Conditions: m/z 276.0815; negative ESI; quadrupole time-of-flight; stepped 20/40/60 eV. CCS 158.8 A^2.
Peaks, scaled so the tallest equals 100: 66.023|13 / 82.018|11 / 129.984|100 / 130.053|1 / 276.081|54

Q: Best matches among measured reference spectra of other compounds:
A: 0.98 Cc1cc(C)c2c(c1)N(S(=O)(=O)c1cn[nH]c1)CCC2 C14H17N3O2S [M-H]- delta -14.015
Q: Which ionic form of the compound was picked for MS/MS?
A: [M-H]-
Q: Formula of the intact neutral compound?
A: C13H15N3O2S
Q: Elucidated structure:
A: CC1Cc2ccccc2N(S(=O)(=O)c2cn[nH]c2)C1
